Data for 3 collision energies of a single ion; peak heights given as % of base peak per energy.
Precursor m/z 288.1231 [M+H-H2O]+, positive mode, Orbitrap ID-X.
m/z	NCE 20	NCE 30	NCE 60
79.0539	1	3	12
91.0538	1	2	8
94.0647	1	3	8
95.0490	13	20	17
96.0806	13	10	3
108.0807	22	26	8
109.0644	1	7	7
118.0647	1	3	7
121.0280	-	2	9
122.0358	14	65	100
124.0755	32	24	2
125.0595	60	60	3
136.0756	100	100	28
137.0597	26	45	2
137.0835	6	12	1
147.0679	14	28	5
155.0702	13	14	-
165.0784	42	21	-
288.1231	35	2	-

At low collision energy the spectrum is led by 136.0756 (C8H10NO+); at high energy, 122.0358 (C7H6O2+) takes over.
Which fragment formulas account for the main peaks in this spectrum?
165.0784 C9H11NO2+, 147.0679 C9H9NO+, 137.0835 C8H11NO+, 137.0597 C8H9O2+, 136.0756 C8H10NO+, 125.0595 C7H9O2+, 124.0755 C7H10NO+, 122.0358 C7H6O2+
Which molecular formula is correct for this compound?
C16H19NO5
Deduced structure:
COc1ccccc1OCC(=O)NCC(C)(O)c1ccco1
